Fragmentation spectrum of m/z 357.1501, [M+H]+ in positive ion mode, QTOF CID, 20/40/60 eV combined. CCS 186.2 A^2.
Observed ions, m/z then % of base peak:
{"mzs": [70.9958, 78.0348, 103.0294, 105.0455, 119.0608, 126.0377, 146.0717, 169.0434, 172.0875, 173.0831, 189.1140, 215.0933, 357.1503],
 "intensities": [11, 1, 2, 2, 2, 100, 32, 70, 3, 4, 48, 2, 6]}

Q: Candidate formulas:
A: C15H27Cl2FN2O2 (-1.5 ppm), C17H20N6OS (+2.5 ppm), C19H26F2S2 (-4.4 ppm), C16H21F5O3 (+4.9 ppm), C19H20F4O2 (+8.1 ppm); 77 CHNOPSFCl formulas within 10 ppm
Q: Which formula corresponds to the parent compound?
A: C17H20N6OS
Q: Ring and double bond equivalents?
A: 11
Q: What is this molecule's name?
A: 4-(3-cyanopyridin-2-yl)-N-[(2-ethyl-1,3-thiazol-4-yl)methyl]piperazine-1-carboxamide
Q: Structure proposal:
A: CCc1nc(CNC(=O)N2CCN(c3ncccc3C#N)CC2)cs1
